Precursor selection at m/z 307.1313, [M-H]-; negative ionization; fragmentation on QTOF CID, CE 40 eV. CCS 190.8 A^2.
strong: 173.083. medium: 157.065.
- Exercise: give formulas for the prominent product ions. 173.083 C9H9N4-
- What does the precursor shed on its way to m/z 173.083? C7H6N2O
- Formula: C16H16N6O
- Functional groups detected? urea; benzene ring; pyridine
- Structure, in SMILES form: O=C(NCc1cccnc1)NCc1nc(-c2ccccc2)n[nH]1
